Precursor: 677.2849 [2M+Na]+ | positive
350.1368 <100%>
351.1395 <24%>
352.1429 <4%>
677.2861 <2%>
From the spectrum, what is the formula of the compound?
C19H21NO4
What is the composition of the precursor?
C38H42N2NaO8+
Which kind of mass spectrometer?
Bruker timsTOF Pro 2
Energy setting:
20 eV
Collision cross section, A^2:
284.4
